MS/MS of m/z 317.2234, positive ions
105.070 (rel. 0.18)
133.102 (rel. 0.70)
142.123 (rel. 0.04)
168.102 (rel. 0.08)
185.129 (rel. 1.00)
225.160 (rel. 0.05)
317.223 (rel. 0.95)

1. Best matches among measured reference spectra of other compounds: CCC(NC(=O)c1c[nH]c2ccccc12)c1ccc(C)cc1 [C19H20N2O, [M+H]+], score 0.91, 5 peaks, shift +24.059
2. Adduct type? [M+H]+
3. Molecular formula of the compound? C19H28N2O2
4. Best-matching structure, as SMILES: CCC(NC(=O)N1CCC2(CCOCC2)C1)c1ccc(C)cc1
5. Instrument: Bruker timsTOF Pro 2
6. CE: 20 eV
7. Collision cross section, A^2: 183.2
